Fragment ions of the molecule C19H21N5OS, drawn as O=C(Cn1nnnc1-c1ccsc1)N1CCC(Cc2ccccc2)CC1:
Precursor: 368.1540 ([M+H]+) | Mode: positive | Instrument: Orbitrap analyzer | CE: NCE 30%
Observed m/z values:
325.1367;6
216.1384;67 <C14H18NO+>
203.1544;7
202.1225;11 <C13H16NO+>
188.1433;27 <C13H18N+>
174.1277;100 <C12H16N+>
110.0058;12
91.0541;15 <C7H7+>
